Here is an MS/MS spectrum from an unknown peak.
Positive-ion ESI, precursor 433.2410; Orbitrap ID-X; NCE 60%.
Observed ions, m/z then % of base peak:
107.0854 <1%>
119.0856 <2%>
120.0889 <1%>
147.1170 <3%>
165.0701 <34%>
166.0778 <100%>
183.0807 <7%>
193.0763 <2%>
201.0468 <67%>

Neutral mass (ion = [M+H]+): 433.2410 - 1.0073 = 432.2337 Da.
Considering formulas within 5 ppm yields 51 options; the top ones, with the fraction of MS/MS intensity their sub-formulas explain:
C23H30F2N4O2 +0.1 ppm, 100%
C24H34FN2O2P -1.1 ppm, 100%
C28H33ClN2 +1.1 ppm, 100%
Tied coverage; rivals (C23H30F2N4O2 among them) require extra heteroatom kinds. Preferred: C28H33ClN2, +1.1 ppm, RDBE 13.
Working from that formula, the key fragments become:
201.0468 C13H10Cl+, loss of C15H24N2
183.0807 C10H14ClN+, loss of C18H20N
166.0778 C13H10+, loss of C15H24ClN2
165.0701 C13H9+, loss of C15H25ClN2
147.1170 C11H15+, loss of C17H19ClN2
Substructures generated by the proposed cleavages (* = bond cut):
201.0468 *C(c1ccccc1)c1ccc(Cl)cc1
166.0778 *c1ccc(C(*)c2ccccc2)cc1
165.0701 *c1ccc(C(*)c2ccccc2)cc1
147.1170 *Cc1ccc(C(C)(C)C)cc1
Molecule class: Benzenoids > Benzene and substituted derivatives > Diphenylmethanes
Identity: Buclizine, C28H33ClN2, structure C1CN(Cc2ccc(C(C)(C)C)cc2)CCN1C(c1ccccc1)c1ccc(Cl)cc1.
